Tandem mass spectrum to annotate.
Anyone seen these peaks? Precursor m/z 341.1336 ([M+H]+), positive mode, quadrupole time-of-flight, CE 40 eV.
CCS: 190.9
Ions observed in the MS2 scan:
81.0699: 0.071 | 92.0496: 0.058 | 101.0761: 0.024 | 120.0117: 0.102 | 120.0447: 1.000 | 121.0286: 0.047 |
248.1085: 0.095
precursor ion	C16H22FN2O3S+
formula	C16H21FN2O3S
smiles	CS(C)(=O)=NC(=O)c1ccc(NC(=O)C2CCC(F)CC2)cc1
